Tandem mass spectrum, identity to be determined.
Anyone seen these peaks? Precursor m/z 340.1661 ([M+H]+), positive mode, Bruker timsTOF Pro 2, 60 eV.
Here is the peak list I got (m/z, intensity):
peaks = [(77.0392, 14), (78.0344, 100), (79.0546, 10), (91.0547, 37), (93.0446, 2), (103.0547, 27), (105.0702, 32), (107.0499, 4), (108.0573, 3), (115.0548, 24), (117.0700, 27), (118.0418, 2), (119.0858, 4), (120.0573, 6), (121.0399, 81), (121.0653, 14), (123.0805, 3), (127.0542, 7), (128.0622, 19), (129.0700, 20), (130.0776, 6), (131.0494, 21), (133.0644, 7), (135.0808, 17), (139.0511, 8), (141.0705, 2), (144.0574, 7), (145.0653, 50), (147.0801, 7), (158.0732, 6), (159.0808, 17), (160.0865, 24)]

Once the [M+H]+ adduct is accounted for, M = 340.1661 - 1.0073 = 339.1588 Da.
Mass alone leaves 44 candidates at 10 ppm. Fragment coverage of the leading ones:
C12H21N9OS -0.5 ppm, 100%
C19H21N3O3 +1.6 ppm, 100%
C16H22FN3O4 -1.8 ppm, 100%
Tie-break: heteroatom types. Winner C19H21N3O3 (+1.6 ppm, RDBE 11); runner-up C12H21N9OS needs more element kinds.
Explained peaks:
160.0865 C9H10N3+, loss of C10H12O3
145.0653 C10H9O+, loss of C9H13N3O2
121.0399 C6H5N2O+, loss of C13H17NO2
117.0700 C9H9+, loss of C10H13N3O3
115.0548 C9H7+, loss of C10H15N3O3
105.0702 C8H9+, loss of C11H13N3O3
103.0547 C8H7+, loss of C11H15N3O3
91.0547 C7H7+, loss of C12H15N3O3; benzyl/tropylium
78.0344 C5H4N+, loss of C14H18N2O3
Observed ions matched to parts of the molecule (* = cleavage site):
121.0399 *c1ccc(C(N)=O)cn1
78.0344 *c1ccc(*)nc1
In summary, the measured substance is COc1ccc2c(c1)C(C)CN(C(=O)c1ccc(C(N)=O)cn1)CC2, of composition C19H21N3O3.
